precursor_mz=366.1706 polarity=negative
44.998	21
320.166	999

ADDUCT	[M+HCOO]-
CANDIDATE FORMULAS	C13H24F5NO2 (-1.0 ppm), C21H23NO2 (-1.5 ppm), C8H22F3N7O3 (-3.8 ppm); 14 CHNOPSFCl formulas within 5 ppm
FORMULA	C21H23NO2
FRAGMENTS	320.166 C21H22NO2-
SMILES	O=C(CCC1CCCC1)Nc1ccc(C(=O)c2ccccc2)cc1
NAME	N-(4-benzoylphenyl)-3-cyclopentylpropanamide
INSTRUMENT	Orbitrap ID-X
COLLISION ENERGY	NCE 20%
